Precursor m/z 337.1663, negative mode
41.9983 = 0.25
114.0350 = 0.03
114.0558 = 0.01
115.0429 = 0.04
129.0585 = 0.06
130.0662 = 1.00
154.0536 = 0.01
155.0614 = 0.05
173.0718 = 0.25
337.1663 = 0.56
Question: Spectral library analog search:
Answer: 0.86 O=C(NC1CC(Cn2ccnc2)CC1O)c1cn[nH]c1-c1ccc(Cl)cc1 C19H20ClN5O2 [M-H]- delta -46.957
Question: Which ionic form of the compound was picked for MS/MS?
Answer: [M-H]-
Question: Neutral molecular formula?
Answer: C19H22N4O2
Question: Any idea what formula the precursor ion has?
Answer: C19H21N4O2-
Question: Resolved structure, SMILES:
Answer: Cc1ccc2[nH]c(C(=O)NC3CCCc4c3cnn4CCO)cc2c1
Question: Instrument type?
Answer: Orbitrap ID-X, MSn scans merged into one pseudo-MS2
Question: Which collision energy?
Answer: merged NCE 20/30/40/45/60
